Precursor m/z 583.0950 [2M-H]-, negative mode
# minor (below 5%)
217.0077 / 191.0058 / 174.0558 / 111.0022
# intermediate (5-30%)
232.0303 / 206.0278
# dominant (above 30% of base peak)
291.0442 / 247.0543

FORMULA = C13H12N2O4S
FRAGMENTS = 291.0442 C13H11N2O4S-
SMILES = COc1cccc(C(=O)NCc2nc(C(=O)O)cs2)c1
NAME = 2-{[(3-methoxyphenyl)formamido]methyl}-1,3-thiazole-4-carboxylic acid
INSTRUMENT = Bruker timsTOF Pro 2
COLLISION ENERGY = stepped 20/40/60 eV
CCS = 227.5
